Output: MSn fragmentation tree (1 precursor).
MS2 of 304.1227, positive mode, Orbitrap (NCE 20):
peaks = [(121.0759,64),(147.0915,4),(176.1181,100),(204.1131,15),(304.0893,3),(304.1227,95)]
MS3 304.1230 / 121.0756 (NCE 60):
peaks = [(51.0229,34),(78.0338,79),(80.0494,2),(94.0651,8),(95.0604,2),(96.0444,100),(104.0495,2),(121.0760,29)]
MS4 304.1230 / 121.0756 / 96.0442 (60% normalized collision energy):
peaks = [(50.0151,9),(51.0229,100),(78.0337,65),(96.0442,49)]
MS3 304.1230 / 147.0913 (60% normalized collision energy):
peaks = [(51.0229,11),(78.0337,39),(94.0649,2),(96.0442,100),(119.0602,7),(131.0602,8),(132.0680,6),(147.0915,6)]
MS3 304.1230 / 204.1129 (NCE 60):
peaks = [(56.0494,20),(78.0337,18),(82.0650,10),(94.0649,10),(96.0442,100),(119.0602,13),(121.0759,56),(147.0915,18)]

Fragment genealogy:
C14H18N5OS+, minus C7H9N3OS gives C7H9N2+
C14H18N5OS+, minus C5H7N3OS gives C9H11N2+
C14H18N5OS+, minus C3H4N2S gives C11H14N3O+
ADDUCT	[M+H]+
FORMULA	C14H17N5OS
SMILES	O=C(CN1CCN(c2ccccn2)CC1)Nc1nccs1
